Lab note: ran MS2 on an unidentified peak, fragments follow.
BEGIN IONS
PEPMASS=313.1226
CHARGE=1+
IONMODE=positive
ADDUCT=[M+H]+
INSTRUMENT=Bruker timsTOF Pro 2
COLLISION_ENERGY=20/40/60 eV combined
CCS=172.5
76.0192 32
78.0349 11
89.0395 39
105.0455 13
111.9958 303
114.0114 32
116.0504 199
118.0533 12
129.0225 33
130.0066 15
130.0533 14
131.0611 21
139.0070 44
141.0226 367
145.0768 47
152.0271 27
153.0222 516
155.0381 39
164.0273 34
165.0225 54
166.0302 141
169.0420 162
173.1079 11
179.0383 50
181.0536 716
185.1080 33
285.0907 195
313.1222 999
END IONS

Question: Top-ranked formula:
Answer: C17H17ClN4
Question: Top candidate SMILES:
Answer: N#Cc1ccc(CNC2CCN(c3ncccc3Cl)C2)cc1
